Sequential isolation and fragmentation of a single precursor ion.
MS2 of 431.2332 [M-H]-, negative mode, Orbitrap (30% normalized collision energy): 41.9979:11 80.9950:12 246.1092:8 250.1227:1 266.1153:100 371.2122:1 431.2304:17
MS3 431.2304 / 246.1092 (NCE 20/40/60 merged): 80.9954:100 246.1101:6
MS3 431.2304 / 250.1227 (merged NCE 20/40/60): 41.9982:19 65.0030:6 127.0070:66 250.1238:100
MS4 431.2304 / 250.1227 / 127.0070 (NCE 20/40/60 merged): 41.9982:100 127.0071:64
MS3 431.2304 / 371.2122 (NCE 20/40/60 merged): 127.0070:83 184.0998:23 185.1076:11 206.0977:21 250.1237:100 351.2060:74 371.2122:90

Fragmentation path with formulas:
C22H31F4N2O2-, minus C10H15NO2 gives C12H16F4N-
C22H31F4N2O2-, minus C2H4O2 gives C20H27F4N2-
{"formula": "C22H32F4N2O2", "smiles": "CC(NC(=O)C(F)(F)C(F)(F)C(=O)NC(C)C1CC2CCC1C2)C1CC2CCC1C2"}
